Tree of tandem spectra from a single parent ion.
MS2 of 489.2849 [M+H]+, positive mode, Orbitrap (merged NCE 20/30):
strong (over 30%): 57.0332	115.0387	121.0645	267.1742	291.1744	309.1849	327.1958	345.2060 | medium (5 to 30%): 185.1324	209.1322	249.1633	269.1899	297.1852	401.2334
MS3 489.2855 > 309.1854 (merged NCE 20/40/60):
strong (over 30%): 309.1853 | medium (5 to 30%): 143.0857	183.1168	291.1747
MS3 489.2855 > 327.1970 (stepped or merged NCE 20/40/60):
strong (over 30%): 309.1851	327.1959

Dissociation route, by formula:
C28H41O7+ -(C7H16O5)-> C21H25O2+
C28H41O7+ -(C7H14O4)-> C21H27O3+
1. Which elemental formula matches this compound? C28H40O7
2. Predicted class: Steroids and steroid derivatives / Pregnane steroids
3. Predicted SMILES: CCCC(=O)OC1(C(=O)COC(=O)CC)CCC2C3CCC4=CC(=O)CCC4(C)C3C(O)CC21C
4. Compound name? Hydrocortisone buteprate
